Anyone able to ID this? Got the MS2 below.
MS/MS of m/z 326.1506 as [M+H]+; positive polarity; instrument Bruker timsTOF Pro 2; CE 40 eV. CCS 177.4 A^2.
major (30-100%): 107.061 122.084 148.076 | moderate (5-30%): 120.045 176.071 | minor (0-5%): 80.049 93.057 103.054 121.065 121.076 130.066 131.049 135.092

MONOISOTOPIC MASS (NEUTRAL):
325.1426
Which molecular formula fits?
C18H19N3O3
Candidate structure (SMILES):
CC1Oc2ccccc2N(CC(=O)N(C)Cc2ccncc2)C1=O
Putative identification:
N-methyl-2-(2-methyl-3-oxo-3,4-dihydro-2H-1,4-benzoxazin-4-yl)-N-[(pyridin-4-yl)methyl]acetamide
